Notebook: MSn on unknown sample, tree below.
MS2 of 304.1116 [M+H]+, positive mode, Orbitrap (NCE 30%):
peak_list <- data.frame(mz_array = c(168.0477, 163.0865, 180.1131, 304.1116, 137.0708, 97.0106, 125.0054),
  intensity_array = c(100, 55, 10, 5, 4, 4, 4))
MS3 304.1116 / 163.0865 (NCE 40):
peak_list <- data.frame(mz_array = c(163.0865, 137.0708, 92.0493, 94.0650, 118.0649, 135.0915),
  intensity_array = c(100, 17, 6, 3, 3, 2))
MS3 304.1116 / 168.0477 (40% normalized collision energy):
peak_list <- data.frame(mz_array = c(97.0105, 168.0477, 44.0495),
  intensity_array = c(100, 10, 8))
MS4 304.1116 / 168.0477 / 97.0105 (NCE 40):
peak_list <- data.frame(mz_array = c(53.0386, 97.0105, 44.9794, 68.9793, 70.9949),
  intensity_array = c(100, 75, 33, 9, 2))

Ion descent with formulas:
C15H18N3O2S+, minus C6H7NOS gives C9H11N2O+
C15H18N3O2S+, minus C7H8N2O gives C8H10NOS+, minus C3H5NO gives C5H5S+
formula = C15H17N3O2S
smiles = O=C(Cc1cccs1)NCCn1nc2c(cc1=O)CCC2
